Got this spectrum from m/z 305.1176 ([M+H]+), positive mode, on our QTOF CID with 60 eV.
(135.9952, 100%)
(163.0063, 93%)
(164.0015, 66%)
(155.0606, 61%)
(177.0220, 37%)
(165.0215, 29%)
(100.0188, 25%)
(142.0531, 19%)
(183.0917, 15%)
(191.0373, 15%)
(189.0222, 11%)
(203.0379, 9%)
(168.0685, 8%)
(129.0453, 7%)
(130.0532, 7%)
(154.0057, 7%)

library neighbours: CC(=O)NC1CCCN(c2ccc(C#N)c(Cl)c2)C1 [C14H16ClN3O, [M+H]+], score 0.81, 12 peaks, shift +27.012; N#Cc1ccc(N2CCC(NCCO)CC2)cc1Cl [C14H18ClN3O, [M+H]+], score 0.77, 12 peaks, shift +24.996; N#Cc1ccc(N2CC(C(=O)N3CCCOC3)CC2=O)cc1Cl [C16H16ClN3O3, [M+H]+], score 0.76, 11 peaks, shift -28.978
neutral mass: 304.1091
candidate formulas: C15H17ClN4O (+4.1 ppm), C9H16N6O6 (-9.2 ppm), C17H20O3S (-9.8 ppm); 50 CHNOPSFCl formulas within 10 ppm
formula: C15H17ClN4O
rdbe: 9
groups: aniline nitrogen, nitrile, urea, benzene ring, piperidine, aryl chloride
smiles: N#Cc1ccc(N2CCCC(N3CCNC3=O)C2)cc1Cl
name: 2-chloro-4-[3-(2-oxoimidazolidin-1-yl)piperidin-1-yl]benzonitrile
